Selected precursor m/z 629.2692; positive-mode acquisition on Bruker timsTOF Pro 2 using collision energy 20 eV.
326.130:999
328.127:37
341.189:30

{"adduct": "[2M+Na]+", "formula": "C16H21N3OS"}
